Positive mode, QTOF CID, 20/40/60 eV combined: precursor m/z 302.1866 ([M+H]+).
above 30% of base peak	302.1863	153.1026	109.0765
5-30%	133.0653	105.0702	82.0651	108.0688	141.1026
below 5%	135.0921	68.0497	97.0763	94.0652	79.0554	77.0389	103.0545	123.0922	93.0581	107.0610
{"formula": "C17H23N3O2", "smiles": "Cc1nn(CCO)c(C)c1CNC1CCOc2ccccc21", "name": "2-(4-{[(3,4-dihydro-2H-1-benzopyran-4-yl)amino]methyl}-3,5-dimethyl-1H-pyrazol-1-yl)ethan-1-ol"}
